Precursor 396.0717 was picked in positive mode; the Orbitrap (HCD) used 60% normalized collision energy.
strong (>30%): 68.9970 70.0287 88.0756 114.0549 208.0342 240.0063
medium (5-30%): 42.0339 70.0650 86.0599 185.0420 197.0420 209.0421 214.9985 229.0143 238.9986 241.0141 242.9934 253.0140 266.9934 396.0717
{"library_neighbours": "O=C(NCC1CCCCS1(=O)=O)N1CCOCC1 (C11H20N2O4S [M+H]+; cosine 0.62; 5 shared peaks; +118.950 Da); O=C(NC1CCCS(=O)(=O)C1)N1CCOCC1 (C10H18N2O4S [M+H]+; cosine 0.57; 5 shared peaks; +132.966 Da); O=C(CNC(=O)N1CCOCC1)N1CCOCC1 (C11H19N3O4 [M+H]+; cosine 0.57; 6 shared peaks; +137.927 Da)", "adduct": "[M+H]+", "formula": "C21H17NO3S2", "class": "1,4-benzodithiins", "groups": "benzene ring; morpholine", "smiles": "O=c1cc(-c2cccc3c2Sc2ccccc2S3)oc(N2CCOCC2)c1"}
